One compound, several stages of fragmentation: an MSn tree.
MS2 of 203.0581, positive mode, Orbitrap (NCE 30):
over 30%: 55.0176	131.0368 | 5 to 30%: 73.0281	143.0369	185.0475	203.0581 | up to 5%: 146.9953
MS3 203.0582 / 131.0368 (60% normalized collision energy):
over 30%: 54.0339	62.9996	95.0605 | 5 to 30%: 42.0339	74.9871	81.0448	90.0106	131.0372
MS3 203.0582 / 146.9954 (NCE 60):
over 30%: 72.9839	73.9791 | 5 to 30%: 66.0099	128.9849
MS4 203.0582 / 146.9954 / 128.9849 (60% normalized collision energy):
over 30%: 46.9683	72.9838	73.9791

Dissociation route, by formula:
C8H12ClN2O2+, minus C3H4O2 gives C5H8ClN2+
C8H12ClN2O2+, minus C4H8 gives C4H4ClN2O2+, minus H2O gives C4H2ClN2O+
Adduct	[M+H]+
Formula	C8H11ClN2O2
Smiles	n1(CCC(=O)O)nc(C)c(Cl)c1C
